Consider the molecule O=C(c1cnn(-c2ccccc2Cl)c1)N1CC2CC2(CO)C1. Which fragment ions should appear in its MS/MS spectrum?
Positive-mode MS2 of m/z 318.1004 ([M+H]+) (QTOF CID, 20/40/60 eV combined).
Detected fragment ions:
over 30% | 205.017 318.101
5 to 30% | 142.053 150.011
up to 5% | 111.001 114.035 123.001 138.012 141.045 177.022 178.006 300.091
Ion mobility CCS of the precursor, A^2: 175.8
